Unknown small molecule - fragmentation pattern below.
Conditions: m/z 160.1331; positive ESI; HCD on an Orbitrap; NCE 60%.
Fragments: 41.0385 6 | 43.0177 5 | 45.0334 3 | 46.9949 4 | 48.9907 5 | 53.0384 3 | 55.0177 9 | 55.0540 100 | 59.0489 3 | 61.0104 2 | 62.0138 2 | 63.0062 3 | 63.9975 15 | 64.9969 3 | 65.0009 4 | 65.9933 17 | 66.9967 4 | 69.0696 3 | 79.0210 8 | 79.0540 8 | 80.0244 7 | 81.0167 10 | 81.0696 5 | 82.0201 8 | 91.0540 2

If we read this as [M+H]+, the neutral should be 160.1331 - 1.0073 = 159.1258 Da.
The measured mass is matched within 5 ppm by C8H17NO2 alone (-0.7 ppm, RDBE 1).
Key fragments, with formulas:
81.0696 C6H9+, loss of C2H9NO2
79.0540 C6H7+, loss of C2H11NO2
55.0540 C4H7+, loss of C4H11NO2
55.0177 C3H3O+, loss of C5H15NO
43.0177 C2H3O+, loss of C6H15NO
41.0385 C3H5+, loss of C5H13NO2
The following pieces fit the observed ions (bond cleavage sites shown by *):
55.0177 *CCC(*)=O
Class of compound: Fatty Acyls / Fatty acids and conjugates
What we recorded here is 8-Aminooctanoic acid, with formula C8H17NO2 and SMILES C(N)CCCCCCC(=O)O.
